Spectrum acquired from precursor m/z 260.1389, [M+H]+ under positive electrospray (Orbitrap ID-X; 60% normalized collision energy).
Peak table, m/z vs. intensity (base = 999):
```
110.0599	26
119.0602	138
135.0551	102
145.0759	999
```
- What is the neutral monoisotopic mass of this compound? 259.1321
- Composition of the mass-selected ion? C14H18N3O2+
- Formula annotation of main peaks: 145.0759 C9H9N2+, 119.0602 C7H7N2+
- m/z 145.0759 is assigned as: C9H9N2+
- Loss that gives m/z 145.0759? C5H9NO2
- Elemental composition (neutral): C14H17N3O2
- Degrees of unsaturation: 8
- Identify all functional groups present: amide, pyridine, imidazole
- Molecular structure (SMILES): Cc1cccc2nc(CNC(=O)C3CCOC3)cn12
